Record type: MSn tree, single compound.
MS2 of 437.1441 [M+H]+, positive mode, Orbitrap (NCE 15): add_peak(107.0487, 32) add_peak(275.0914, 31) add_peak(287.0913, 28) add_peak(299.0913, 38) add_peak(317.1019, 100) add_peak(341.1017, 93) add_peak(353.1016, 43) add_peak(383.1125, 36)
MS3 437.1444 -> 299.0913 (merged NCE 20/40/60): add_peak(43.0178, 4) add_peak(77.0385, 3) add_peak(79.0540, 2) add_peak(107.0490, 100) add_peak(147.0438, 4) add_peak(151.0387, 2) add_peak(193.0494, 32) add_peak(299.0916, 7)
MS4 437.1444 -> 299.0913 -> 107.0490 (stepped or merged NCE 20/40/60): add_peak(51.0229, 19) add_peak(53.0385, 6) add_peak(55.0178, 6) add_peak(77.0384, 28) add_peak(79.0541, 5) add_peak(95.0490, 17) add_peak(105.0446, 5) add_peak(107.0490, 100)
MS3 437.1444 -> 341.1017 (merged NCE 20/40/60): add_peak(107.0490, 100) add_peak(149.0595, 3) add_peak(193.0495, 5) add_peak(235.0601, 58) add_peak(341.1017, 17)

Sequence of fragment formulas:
C21H25O10+ -(C4H10O5)-> C17H15O5+ -(C10H8O4)-> C7H7O+
C21H25O10+ -(C2H8O4)-> C19H17O6+
1. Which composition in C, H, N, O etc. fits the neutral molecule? C21H24O10
2. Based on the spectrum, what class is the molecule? Phenylpropanoids and polyketides / Linear 1,3-diarylpropanoids
3. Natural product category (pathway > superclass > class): Shikimates and Phenylpropanoids; Flavonoids
4. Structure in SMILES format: c1cc(CCC(=O)c2c(O)cc(O)c(C3OC(CO)C(O)C(O)C3O)c2O)ccc1O
5. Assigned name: Nothofagin
